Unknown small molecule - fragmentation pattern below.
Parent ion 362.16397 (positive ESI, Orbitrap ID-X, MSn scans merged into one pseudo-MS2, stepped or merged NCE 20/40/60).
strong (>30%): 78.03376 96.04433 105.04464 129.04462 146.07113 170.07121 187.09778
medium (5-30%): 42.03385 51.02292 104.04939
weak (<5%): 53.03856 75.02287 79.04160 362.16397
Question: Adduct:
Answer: [M+H]+
Question: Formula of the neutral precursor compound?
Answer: C17H23N5O2S
Question: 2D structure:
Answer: Cc1nc(NC2CCCC2CNS(C)(=O)=O)cc(-c2ccccn2)n1
